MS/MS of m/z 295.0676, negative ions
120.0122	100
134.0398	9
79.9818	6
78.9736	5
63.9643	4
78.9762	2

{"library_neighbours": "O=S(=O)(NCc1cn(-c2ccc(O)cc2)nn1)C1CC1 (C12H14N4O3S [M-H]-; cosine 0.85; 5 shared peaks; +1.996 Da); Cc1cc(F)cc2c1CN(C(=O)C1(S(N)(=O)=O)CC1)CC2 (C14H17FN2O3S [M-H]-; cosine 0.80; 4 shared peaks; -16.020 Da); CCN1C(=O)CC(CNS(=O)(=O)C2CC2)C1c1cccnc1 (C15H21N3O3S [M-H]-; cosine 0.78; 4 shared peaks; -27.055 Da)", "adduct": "[M-H]-", "neutral_mass": "296.0743", "formula": "C12H13FN4O2S", "smiles": "O=S(=O)(NCc1cn(-c2ccc(F)cc2)nn1)C1CC1", "instrument": "Bruker timsTOF Pro 2", "collision_energy": "20/40/60 eV combined", "ccs": "171.8"}
